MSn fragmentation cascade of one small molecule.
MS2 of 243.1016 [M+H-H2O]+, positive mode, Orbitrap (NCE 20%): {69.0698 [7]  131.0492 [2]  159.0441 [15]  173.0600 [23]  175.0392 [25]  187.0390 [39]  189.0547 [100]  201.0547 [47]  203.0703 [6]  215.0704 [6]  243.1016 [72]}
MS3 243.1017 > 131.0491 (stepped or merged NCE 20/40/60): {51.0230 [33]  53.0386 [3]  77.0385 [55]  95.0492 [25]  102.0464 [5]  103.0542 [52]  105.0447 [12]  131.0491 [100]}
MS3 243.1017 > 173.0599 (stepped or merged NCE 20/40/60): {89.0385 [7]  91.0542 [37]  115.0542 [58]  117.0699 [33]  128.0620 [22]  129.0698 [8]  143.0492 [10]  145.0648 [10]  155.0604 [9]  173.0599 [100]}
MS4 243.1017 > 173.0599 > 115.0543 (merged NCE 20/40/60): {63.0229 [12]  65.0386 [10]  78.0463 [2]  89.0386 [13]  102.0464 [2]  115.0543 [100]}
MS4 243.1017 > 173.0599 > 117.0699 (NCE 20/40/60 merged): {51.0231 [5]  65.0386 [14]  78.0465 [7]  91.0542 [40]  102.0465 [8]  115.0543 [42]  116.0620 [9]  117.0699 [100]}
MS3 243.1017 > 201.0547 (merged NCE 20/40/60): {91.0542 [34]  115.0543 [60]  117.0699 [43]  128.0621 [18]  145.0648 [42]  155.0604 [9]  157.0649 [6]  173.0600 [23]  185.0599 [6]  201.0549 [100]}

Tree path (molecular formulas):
C15H15O3+ -(C6H8O2)-> C9H7O+
C15H15O3+ -(C4H6O)-> C11H9O2+ -(C2H2O2)-> C9H7+
C15H15O3+ -(C4H6O)-> C11H9O2+ -(C2O2)-> C9H9+
C15H15O3+ -(C3H6)-> C12H9O3+
{"formula": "C15H16O4", "name": "Auraptenol", "smiles": "C=C(C)C(O)Cc1c(OC)ccc2ccc(=O)oc12"}
